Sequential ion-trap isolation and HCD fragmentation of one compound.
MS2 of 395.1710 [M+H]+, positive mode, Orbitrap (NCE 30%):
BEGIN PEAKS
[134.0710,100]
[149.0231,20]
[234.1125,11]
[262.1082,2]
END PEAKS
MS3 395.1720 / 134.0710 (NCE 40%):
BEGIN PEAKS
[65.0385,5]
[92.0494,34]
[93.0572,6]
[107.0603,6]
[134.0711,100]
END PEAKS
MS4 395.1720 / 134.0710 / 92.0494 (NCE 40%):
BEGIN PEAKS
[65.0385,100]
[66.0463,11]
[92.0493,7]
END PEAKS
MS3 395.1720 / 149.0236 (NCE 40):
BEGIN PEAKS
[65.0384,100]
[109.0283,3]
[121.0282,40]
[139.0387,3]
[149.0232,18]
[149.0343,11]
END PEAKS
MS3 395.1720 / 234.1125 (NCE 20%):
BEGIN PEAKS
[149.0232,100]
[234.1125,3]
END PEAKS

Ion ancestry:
C21H23N4O4+, minus C14H15NO4 gives C7H8N3+, minus CH2N2 gives C6H6N+
C21H23N4O4+, minus C13H18N4O gives C8H5O3+
C21H23N4O4+, minus C8H7N3O gives C13H16NO3+
1. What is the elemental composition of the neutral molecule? C21H22N4O4
2. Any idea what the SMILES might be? CCC(C)C(NC(=O)c1ccc2c(c1)OCO2)C(=O)Nc1nc2ccccc2[nH]1
3. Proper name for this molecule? N-(1H-1,3-BENZODIAZOL-2-YL)-2-[(2H-1,3-BENZODIOXOL-5-YL)FORMAMIDO]-3-METHYLPENTANAMIDE
